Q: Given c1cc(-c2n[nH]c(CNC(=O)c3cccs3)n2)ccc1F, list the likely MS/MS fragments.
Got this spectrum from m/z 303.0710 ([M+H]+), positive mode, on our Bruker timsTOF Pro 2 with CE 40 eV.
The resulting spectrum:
+, 0-5%: 82.9950 [C4H3S+]; 176.0623 [C9H7FN3+]
++, 5-30%: 112.9860; 122.0403
+++, 30-100%: 110.9902 [C5H3OS+]
